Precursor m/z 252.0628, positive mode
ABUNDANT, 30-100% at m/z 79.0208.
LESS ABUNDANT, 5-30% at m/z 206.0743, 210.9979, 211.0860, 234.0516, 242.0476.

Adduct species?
[M+Na]+
Exact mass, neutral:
229.0739
Molecular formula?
C13H11NO3
Note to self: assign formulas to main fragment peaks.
234.0516 C13H9NNaO2+
Assigned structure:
O=c1[nH]c(-c2cccc(C)c2)ccc1C(=O)O
Compound:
6-(3-methylphenyl)-2-oxo-1,2-dihydropyridine-3-carboxylic acid
MS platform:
Orbitrap ID-X
Which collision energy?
NCE 30
